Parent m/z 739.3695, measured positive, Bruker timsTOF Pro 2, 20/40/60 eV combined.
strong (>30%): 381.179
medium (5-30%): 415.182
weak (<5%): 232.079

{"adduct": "[2M+Na]+", "formula": "C20H26N2O4", "fragments": "381.179 C20H26N2NaO4+", "smiles": "Cc1ccc(C(C)C)c(OC(C)C(=O)N2CC(c3cc(CO)on3)C2)c1"}
